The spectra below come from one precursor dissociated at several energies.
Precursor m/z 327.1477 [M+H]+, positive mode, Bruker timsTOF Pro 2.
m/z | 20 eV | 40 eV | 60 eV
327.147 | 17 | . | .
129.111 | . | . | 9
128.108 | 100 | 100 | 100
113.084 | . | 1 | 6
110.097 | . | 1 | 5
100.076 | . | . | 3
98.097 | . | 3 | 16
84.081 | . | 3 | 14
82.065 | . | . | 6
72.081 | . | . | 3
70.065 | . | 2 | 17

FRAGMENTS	128.108 C7H14NO+, 98.097 C6H12N+, 84.081 C5H10N+, 70.065 C4H8N+
FORMULA	C16H23ClN2O3
SMILES	COc1cc(Cl)c(C)cc1NC(=O)C(C)N1CCOC(C)C1
